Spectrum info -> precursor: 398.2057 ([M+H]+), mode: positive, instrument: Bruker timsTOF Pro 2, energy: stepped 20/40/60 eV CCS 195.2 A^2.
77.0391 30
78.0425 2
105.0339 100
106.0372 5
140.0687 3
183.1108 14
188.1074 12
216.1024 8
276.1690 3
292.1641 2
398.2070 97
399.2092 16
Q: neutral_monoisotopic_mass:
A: 397.1977
Q: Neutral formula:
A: C20H26F3N3O2
Q: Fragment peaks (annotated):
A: 216.1024 C13H14NO2+, 188.1074 C12H14NO+, 183.1108 C7H14F3N2+, 105.0339 C7H5O+, 77.0391 C6H5+
Q: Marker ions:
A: 105.0339 = benzoyl; 77.0391 = phenyl
Q: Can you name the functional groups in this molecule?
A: amide, tertiary amine, benzene ring, piperidine, piperazine, trifluoromethyl
Q: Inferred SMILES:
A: CC(N1CCN(C(=O)C2CCN(C(=O)c3ccccc3)CC2)CC1)C(F)(F)F
